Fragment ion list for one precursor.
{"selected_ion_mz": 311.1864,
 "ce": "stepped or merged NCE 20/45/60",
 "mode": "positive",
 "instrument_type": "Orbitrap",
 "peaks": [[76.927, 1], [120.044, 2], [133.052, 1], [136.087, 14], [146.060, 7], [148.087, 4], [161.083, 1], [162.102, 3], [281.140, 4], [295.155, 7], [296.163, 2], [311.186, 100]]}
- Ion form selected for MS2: [M+H]+
- From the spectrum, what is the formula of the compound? C18H22N4O
- SMILES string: COc1ccccc1N1CCN(c2ccnc(C3CC3)n2)CC1
- Name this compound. 2-cyclopropyl-4-[4-(2-methoxyphenyl)piperazin-1-yl]pyrimidine
